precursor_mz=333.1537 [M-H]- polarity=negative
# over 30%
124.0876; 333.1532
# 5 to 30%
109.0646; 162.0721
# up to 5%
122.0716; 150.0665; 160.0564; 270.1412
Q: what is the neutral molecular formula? C17H20F2N4O. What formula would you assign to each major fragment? 162.0721 C10H9FN-, 124.0876 C6H10N3-. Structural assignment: CCc1cc(NC(=O)N2CCC(c3c(F)cccc3F)C2)n(C)n1. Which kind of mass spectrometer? Bruker timsTOF Pro 2. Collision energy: 20/40/60 eV combined. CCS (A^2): 187.8.
